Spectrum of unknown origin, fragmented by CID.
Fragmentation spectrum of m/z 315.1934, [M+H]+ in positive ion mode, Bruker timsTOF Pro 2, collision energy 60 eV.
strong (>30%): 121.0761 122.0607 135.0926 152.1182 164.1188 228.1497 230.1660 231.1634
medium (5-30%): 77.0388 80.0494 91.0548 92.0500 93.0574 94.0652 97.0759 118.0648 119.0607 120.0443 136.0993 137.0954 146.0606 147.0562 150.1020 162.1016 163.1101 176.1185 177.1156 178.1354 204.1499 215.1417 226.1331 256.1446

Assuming [M+H]+, what neutral mass results? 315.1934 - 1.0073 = 314.1861 Da.
Entry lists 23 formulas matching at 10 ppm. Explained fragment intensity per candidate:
C13H23FN6O2 -1.7 ppm, 96%
C16H22N6O +2.0 ppm, 100%
C15H26N2O5 +6.2 ppm, 81%
C16H22N6O accounts for the largest share of fragment intensity and is selected (+2.0 ppm, RDBE 9).
Top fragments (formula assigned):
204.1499 C12H18N3+, loss of C4H5N3O
164.1188 C9H14N3+, loss of C7H9N3O
162.1016 C9H12N3+, loss of C7H11N3O
152.1182 C8H14N3+, loss of C8H9N3O
147.0562 C8H7N2O+, loss of C8H16N4
136.0993 C8H12N2+, loss of C8H11N4O
135.0926 C8H11N2+, loss of C8H12N4O
121.0761 C7H9N2+, loss of C9H14N4O
92.0500 C6H6N+, loss of C10H17N5O
These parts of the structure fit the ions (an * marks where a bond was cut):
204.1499 *C1CCN(c2cc(CC)nc(CC)n2)C1
152.1182 *N(*)c1cc(CC)nc(CC)n1
136.0993 *c1cc(CC)nc(CC)n1
135.0926 *c1cc(CC)nc(CC)n1
Solution: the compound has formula C16H22N6O and SMILES CCc1cc(N2CCC(c3cc(O)nc(N)n3)C2)nc(CC)n1.
